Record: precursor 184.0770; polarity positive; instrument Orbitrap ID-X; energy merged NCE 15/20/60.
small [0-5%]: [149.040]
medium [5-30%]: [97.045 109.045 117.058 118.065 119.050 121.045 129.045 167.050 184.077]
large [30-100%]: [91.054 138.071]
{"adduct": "[M+H]+", "formula": "C9H10FNO2", "fragments": "138.071 C8H9FN+; 121.045 C8H6F+; 118.065 C8H8N+; 97.045 C6H6F+; 91.054 C7H7+", "smiles": "c1cc(CC(N)C(=O)O)ccc1F", "name": "p-FLUOROPHENYLALANINE"}
